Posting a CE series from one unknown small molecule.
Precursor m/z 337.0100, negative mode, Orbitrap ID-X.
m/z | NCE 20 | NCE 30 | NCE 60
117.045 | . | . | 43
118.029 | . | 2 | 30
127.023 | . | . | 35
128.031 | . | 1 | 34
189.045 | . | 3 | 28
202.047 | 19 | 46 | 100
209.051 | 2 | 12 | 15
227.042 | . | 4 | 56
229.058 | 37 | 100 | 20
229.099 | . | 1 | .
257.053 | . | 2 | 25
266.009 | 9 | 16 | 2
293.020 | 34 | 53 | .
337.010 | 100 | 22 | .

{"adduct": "[M-H]-", "fragments": "293.020 C13H7F2N2O2S-, 266.009 C12H6F2NO2S-, 128.031 C6H4F2N-", "formula": "C14H8F2N2O4S", "smiles": "C(=O)(O)c1cc(F)c(F)cc1NS(=O)(=O)c1ccccc1C#N"}
